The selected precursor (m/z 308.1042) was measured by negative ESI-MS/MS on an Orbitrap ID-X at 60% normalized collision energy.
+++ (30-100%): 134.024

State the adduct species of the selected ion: [M-H]-
Which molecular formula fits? C17H15N3O3
2D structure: C(=O)(CCn1c(=O)oc2ccccc21)NN=Cc1ccccc1
